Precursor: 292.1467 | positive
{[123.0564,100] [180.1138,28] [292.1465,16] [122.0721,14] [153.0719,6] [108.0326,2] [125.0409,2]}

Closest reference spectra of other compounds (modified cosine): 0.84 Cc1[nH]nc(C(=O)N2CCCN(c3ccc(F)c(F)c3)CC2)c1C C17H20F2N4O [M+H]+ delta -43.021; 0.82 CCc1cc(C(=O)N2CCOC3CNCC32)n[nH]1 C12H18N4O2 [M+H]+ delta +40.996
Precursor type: [M+H]+
Possible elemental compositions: C15H21N3OS (-3.8 ppm), C15H18FN3O2 (+3.8 ppm), C10H19ClFN7 (+6.8 ppm); 21 CHNOPSFCl formulas within 10 ppm
What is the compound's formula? C15H18FN3O2
The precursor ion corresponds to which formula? C15H19FN3O2+
Q: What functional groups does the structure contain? amide; benzene ring; pyrazole; aryl fluoride
Give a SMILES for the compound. c1cc(OCC(C)NC(=O)c2cc(CC)n[nH]2)ccc1F
MS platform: Bruker timsTOF Pro 2
Energy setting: 20/40/60 eV combined
Collision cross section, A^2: 170.7
